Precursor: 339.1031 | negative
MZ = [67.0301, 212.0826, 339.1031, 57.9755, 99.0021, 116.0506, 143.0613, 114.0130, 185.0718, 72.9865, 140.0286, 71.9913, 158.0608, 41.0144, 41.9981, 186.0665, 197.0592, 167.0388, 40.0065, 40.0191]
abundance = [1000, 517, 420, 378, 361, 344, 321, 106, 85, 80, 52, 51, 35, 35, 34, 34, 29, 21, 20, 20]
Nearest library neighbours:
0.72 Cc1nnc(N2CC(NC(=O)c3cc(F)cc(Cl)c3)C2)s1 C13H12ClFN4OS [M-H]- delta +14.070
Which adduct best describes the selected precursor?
[M-H]-
Formula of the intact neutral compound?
C16H16N6OS
Seeing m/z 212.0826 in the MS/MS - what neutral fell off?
C4H5N3S
Inferred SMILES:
Cc1nnc(N2CC(NC(=O)c3cccc(-n4cccn4)c3)C2)s1
Which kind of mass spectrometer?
Orbitrap ID-X, MSn scans merged into one pseudo-MS2
CE:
NCE 20/30/40/45/60 merged
